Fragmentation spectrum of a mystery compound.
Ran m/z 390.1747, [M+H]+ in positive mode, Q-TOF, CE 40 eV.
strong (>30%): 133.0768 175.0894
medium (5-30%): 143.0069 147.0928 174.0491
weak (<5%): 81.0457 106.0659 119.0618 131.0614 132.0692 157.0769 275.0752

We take [M+H]+, so the intact neutral weighs 390.1747 - 1.0073 = 389.1674 Da.
formula_candidates=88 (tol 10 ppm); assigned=C21H25ClFN3O; error=+1.0 ppm; rdbe=10
How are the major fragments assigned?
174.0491 C8H10ClFN+, loss of C13H16N2O
143.0069 C7H5ClF+, loss of C14H21N3O
Structural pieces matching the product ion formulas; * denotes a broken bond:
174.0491 *N(C)Cc1ccc(F)cc1Cl
143.0069 *Cc1ccc(F)cc1Cl
It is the C21H25ClFN3O compound drawn as CC(C)n1nccc1C12CCC(C1)C2C(=O)N(C)Cc1ccc(F)cc1Cl.
